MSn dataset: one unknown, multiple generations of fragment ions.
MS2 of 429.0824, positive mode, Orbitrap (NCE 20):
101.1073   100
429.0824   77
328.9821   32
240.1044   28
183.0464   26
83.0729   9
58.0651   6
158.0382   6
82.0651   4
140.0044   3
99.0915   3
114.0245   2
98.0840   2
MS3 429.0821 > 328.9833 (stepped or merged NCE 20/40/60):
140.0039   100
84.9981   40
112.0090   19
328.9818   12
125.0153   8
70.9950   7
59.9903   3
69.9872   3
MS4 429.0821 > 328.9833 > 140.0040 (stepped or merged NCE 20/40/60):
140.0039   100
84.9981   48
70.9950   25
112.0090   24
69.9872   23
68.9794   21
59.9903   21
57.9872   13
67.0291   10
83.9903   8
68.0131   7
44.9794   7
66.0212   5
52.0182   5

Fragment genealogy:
C17H22ClN4O3S2+ -(C5H12N2)-> C12H10ClN2O3S2+ -(C7H6ClO2S)-> C5H4N2OS+
{"adduct": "[M+H]+", "formula": "C17H21ClN4O3S2", "smiles": "Cc1c(Cl)cccc1S(=O)(=O)Nc1nc(CC(=O)N2CCN(C)CC2)cs1"}
